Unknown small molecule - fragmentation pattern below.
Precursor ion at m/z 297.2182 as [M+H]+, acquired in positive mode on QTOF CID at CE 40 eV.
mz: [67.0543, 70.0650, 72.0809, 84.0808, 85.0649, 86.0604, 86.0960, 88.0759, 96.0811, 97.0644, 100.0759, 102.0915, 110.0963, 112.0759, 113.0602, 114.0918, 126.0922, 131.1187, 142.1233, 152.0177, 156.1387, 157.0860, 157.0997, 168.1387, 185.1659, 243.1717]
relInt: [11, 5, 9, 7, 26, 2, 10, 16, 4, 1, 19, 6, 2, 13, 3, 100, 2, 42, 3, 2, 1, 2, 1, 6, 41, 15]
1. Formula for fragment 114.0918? C6H12NO+
2. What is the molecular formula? C16H28N2O3
3. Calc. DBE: 4
4. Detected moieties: amide, tertiary amine, morpholine
5. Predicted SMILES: CN1CCOC(CN(CC2CC2)C(=O)C2CCCOC2)C1
6. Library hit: N-(cyclopropylmethyl)-N-[(4-methylmorpholin-2-yl)methyl]oxane-3-carboxamide
